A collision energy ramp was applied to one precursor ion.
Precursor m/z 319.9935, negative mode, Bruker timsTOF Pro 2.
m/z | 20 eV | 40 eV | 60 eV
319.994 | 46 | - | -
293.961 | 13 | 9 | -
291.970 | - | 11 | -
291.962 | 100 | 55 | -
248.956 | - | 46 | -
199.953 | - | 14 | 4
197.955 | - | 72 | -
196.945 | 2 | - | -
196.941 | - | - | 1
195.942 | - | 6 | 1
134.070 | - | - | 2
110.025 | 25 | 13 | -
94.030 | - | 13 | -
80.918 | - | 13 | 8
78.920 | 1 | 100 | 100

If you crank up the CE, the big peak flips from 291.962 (C12H7BrNO3-) to 78.920 (Br-).
Adduct: [M-H]-
Fragments: 291.962 C12H7BrNO3-, 197.955 C7H5BrNO-, 110.025 C5H4NO2-, 94.030 C5H4NO-, 78.920 Br-
Formula: C14H12BrNO3
Smiles: O=C(NC1CCOc2c(Br)cccc21)c1ccoc1
